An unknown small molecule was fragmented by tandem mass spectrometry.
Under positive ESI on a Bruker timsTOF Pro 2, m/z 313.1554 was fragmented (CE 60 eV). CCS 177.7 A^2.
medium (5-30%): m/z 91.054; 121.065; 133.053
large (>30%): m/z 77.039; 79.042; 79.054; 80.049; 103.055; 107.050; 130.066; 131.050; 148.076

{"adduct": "[M+H]+", "neutral_mass": "312.1474", "fragments": "148.076 C9H10NO+, 131.050 C9H7O+, 130.066 C9H8N+, 107.050 C7H7O+, 80.049 C5H6N+, 79.054 C6H7+, 79.042 C5H5N+, 77.039 C6H5+", "formula": "C18H20N2O3", "rdbe": "10", "groups": "amide; pyridine; furan", "smiles": "CN(C(=O)c1ccoc1C1CC1)C1CCOC1c1cccnc1"}
